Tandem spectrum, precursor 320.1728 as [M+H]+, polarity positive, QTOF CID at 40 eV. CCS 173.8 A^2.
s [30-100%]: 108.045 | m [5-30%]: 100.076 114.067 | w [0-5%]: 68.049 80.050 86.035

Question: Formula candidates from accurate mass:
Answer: C14H26ClN3O3 (-2.3 ppm), C15H21N5O3 (+3.4 ppm), C12H25N5O3S (-7.2 ppm), C10H19F2N9O (-8.0 ppm), C15H24ClF2N3 (+8.9 ppm); 21 CHNOPSFCl formulas within 10 ppm
Question: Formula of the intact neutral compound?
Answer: C15H21N5O3
Question: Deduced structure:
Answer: CCn1c(C2CC(OC)CN2C(=O)c2cc[nH]c2C)n[nH]c1=O
